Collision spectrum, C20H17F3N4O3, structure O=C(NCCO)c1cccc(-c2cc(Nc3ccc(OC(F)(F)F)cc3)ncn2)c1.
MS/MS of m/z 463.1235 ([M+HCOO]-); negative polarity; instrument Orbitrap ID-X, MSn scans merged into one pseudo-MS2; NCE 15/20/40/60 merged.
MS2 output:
peak 41.9981 I=3 "CNO-", peak 84.9902 I=17 "CF3O-", peak 261.0898 I=6, peak 330.0846 I=5, peak 331.1185 I=4 "C17H14F3N4-", peak 348.1214 I=5, peak 417.1162 I=100 "C20H16F3N4O3-"
